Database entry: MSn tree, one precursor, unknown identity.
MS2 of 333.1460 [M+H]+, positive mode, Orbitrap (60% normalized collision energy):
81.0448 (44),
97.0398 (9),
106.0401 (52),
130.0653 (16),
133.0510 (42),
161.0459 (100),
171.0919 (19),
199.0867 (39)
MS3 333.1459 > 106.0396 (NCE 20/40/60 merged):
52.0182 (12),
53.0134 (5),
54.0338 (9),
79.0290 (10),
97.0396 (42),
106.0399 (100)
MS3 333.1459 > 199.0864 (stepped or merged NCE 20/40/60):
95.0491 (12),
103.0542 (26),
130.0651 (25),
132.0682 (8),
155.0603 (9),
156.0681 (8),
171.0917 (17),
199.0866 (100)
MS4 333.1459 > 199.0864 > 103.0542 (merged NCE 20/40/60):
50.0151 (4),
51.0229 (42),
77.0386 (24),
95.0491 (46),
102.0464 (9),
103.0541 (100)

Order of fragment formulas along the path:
C18H17N6O+ -(C6H6N4)-> C12H11N2O+
Best-fit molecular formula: C18H16N6O. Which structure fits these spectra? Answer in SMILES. c1(-n2nc(C)cc2C)ccc(C(=O)Nc2cn3cccnc3n2)cc1.
